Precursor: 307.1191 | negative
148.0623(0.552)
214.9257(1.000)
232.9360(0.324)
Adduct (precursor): [M+Cl]-
exact_mass_neutral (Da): 272.1498
Formula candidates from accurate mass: C12H16N8 (-0.3 ppm), C8H21FN4O5 (+0.4 ppm), C14H19F3N2 (-1.2 ppm), C9H17FN8O (-4.5 ppm), C11H20N4O4 (+4.6 ppm)
Formula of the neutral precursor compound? C12H16N8
Functional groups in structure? pyrimidine
Enter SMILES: Cc1cc(NCCc2nnc(C)n2C)n2ncnc2n1
Which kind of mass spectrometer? Orbitrap ID-X
Energy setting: 60% (normalized)
